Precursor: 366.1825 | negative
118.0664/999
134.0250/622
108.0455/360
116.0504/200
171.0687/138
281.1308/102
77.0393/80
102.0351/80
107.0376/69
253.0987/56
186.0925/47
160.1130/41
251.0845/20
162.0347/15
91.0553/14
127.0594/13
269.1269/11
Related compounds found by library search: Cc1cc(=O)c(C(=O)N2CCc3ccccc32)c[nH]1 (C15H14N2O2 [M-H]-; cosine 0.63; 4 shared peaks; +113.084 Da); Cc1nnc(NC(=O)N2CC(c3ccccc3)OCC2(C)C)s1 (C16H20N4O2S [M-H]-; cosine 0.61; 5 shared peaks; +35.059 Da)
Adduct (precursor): [M-H]-
Formula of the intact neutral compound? C21H25N3O3
Fragment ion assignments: 134.0250 C7H4NO2-, 118.0664 C8H8N-, 108.0455 C6H6NO-
Annotated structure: CCOc1ccccc1NC(=O)C(c1ccccc1)N1CC(C)(C(N)=O)C1
Instrument: Bruker timsTOF Pro 2
Collision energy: 40 eV
CCS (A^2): 190.3
